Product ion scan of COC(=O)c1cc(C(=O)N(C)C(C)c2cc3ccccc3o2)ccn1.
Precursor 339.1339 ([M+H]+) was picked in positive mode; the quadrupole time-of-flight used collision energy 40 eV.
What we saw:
78.035 / 9.4 (C5H4N+); 106.030 / 8.7 (C6H4NO+);
117.070 / 7.5 (C9H9+); 135.056 / 100.0 (C7H7N2O+);
138.056 / 4.7 (C7H8NO2+); 145.065 / 58.1 (C10H9O+);
153.066 / 9.0 (C7H9N2O2+); 163.051 / 9.9 (C8H7N2O2+);
166.066 / 77.9; 174.092 / 5.1 (C11H12NO+);
191.074 / 3.7; 192.081 / 48.5;
194.061 / 10.3; 194.097 / 9.6;
204.081 / 4.7; 220.076 / 32.9;
222.092 / 3.8; 248.071 / 9.0 (C16H10NO2+);
251.119 / 7.0 (C16H15N2O+); 279.114 / 3.6 (C17H15N2O2+)
